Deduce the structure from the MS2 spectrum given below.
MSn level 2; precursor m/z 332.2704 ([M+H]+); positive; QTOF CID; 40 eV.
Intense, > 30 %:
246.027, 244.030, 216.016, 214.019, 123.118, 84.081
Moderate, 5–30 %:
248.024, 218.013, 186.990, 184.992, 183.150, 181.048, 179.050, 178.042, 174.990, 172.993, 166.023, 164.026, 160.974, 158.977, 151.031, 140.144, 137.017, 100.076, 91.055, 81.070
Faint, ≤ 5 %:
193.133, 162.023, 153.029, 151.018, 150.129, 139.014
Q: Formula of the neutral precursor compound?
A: C20H33N3O
Q: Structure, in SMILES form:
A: CC(CCc1ccccc1)NC(=O)NC1CC(C)(C)NC(C)(C)C1
